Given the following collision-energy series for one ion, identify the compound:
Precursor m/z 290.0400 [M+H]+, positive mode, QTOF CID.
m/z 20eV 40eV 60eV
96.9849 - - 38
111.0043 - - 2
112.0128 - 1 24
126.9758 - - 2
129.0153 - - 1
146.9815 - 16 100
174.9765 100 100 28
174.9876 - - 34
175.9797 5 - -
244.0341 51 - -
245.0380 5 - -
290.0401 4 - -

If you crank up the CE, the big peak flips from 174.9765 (C7H2ClF2O+) to 146.9815 (C6H2ClF2+).
Fragments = 244.0341 C11H9ClF2NO+, 174.9765 C7H2ClF2O+, 146.9815 C6H2ClF2+, 112.0128 C6H2F2+
Formula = C12H10ClF2NO3
Smiles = O=C(O)C1CCCN1C(=O)c1cc(F)c(F)cc1Cl
